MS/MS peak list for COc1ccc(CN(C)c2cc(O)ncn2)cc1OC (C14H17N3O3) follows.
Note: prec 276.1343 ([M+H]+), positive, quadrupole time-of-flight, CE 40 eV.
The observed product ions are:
90.0469, 3 <C7H6+> / 91.0545, 5 <C7H7+> / 106.0419, 2 <C5H4N3+> / 107.0496, 19 <C7H7O+> / 118.0420, 2 / 135.0442, 7 <C8H7O2+> / 136.0513, 5 <C6H6N3O+> / 151.0755, 100 <C9H11O2+>
